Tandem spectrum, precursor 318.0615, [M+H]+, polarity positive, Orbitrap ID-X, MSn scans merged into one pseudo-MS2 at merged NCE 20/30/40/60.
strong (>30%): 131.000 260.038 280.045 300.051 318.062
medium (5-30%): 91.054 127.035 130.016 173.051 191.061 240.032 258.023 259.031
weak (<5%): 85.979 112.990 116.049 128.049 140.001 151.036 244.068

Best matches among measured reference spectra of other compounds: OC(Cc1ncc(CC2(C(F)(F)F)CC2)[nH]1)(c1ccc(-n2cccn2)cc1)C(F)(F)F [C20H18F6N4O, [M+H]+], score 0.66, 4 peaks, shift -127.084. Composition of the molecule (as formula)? C13H11ClF3N3O. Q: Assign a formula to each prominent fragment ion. 300.051 C13H10ClF3N3+; 280.045 C13H9ClF2N3+; 260.038 C13H8ClFN3+. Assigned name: 3-[(5-Chloropyrimidin-2-yl)amino]-1,1,1-trifluoro-2-phenylpropan-2-ol. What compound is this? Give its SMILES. c1cccc(C(O)(CNc2ncc(Cl)cn2)C(F)(F)F)c1.
